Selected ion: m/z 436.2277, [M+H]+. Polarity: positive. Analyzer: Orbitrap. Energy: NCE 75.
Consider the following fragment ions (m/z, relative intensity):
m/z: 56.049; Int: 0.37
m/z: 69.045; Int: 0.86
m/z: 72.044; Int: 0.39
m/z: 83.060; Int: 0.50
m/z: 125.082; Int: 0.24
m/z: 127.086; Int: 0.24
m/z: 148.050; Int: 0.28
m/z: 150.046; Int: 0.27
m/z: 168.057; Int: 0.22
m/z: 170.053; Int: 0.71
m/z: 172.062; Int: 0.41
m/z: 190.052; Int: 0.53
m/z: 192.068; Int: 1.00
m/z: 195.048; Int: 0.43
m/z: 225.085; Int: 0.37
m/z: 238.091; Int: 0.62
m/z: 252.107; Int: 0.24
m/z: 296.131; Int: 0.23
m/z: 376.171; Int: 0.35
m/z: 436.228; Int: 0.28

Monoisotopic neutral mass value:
435.2194
Annotate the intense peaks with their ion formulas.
376.171 C17H20F2N7O+; 172.062 C8H6N5+; 72.044 C3H6NO+; 56.049 C3H6N+
What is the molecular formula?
C20H27F2N7O2
Degree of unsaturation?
10
Functional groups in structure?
pyridine; morpholine
Annotation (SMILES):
C1OCCN(c2nc(-c3cnc(N)cc3C(F)F)nc(N3C(C)COCC3C)n2)C1C
